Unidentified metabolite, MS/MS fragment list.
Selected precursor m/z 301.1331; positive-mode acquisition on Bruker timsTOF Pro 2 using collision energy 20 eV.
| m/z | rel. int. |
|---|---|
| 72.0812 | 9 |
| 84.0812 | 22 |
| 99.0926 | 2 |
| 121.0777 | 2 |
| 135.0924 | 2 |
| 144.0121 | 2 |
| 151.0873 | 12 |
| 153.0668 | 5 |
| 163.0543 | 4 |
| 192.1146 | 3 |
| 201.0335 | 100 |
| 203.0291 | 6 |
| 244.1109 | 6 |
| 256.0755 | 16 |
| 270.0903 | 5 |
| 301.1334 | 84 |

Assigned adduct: [M+H]+. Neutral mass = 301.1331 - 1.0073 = 300.1258 Da.
Within 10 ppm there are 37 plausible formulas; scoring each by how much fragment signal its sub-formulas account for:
C10H14F2N8O -0.1 ppm, 97%
C12H20N4O3S +0.7 ppm, 97%
C7H21ClN8OS +3.6 ppm, 97%
C14H21ClN2O3 +5.8 ppm, 94%
No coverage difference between C12H20N4O3S and C10H14F2N8O was observed; formula = C12H20N4O3S (+0.7 ppm, RDBE 5).
Given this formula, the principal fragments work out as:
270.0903 C11H16N3O3S+, loss of methylamine (CH5N)
256.0755 C10H14N3O3S+, loss of dimethylamine or ethylamine (C2H7N)
244.1109 C10H18N3O2S+, loss of C2H3NO
201.0335 C7H9N2O3S+, loss of C5H12N2
163.0543 C5H11N2O2S+, loss of C7H10N2O
84.0812 C5H10N+, loss of C7H11N3O3S
72.0812 C4H10N+, loss of C8H11N3O3S
Rough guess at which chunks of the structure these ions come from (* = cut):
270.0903 *C(=O)c1cc(S(=O)(=O)N2CC(N(C)C)C2)cn1C
256.0755 *C1CN(S(=O)(=O)c2cc(C(=O)NC)n(C)c2)C1
244.1109 *c1cc(S(=O)(=O)N2CC(N(C)C)C2)cn1C
201.0335 *S(=O)(=O)c1cc(C(=O)NC)n(C)c1
Answer: C12H20N4O3S, CNC(=O)c1cc(S(=O)(=O)N2CC(N(C)C)C2)cn1C
